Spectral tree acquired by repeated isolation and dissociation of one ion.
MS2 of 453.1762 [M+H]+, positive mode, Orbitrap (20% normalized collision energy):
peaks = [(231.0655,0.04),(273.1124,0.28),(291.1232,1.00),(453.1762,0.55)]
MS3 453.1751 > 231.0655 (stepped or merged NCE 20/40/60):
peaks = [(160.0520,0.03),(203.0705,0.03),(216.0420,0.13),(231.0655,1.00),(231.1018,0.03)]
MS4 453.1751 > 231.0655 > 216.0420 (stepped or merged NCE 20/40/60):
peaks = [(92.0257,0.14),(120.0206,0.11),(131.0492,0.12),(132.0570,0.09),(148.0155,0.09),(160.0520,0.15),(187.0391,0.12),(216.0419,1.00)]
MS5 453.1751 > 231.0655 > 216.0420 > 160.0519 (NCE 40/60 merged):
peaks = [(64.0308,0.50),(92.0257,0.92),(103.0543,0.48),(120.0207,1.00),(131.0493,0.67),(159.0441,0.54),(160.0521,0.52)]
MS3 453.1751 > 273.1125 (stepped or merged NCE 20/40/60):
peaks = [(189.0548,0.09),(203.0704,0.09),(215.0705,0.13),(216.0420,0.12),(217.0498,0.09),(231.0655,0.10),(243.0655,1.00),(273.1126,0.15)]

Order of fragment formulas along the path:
C22H29O10+ -(C9H18O6)-> C13H11O4+ -(CH3)-> C12H8O4+ -(C2O2)-> C10H8O2+
C22H29O10+ -(C6H12O6)-> C16H17O4+
From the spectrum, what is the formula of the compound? C22H28O10
What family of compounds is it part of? Benzopyrans / 1-benzopyrans
Which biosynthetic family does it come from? Polyketides / Chromanes
Can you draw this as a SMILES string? COc1c2c(cc3oc(C)cc(=O)c13)OC(C(C)(C)OC1OC(CO)C(O)C(O)C1O)C2
Structure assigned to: 5-O-Methylvisammioside
In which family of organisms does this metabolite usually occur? Apiaceae
